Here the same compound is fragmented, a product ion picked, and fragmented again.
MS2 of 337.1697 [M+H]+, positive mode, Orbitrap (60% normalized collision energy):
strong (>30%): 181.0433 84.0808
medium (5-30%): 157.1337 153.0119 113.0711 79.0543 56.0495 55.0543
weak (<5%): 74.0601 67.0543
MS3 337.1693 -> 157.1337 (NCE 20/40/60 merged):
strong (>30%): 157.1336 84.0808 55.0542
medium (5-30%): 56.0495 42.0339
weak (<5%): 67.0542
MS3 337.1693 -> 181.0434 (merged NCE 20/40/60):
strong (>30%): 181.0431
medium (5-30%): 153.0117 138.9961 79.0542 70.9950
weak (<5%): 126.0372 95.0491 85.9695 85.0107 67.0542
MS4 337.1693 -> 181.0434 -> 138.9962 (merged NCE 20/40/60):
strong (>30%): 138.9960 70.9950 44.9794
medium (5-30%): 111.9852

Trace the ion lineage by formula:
C16H25N4O2S+ -(C8H8N2OS)-> C8H17N2O+
C16H25N4O2S+ -(C8H16N2O)-> C8H9N2OS+ -(C3H6)-> C5H3N2OS+
Anyone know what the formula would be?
C16H24N4O2S
2D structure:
CC(=O)N(C)C1CCN(C(=O)Nc2nc3c(s2)CCCC3)CC1
